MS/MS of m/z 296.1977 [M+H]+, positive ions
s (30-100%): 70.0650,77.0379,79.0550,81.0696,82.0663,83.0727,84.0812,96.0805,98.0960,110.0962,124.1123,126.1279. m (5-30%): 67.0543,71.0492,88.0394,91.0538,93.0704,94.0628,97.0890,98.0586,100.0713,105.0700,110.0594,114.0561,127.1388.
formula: C15H25N3O3
diagnostic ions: 84.0812 = tetrahydropyridinium (piperidine type)
smiles: CCc1onc(C)c1NC(=O)N1CCCC(CC)(CO)C1
instrument: Bruker timsTOF Pro 2
collision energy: 60 eV
ccs: 170.0
